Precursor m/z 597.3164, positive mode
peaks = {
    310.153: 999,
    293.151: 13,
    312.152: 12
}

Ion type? [2M+Na]+
Monoisotopic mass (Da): 287.1634
Neutral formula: C16H21N3O2
Major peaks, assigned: 310.153 C16H21N3NaO2+
Instrument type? Bruker timsTOF Pro 2
Energy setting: 40 eV
Collision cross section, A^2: 258.1
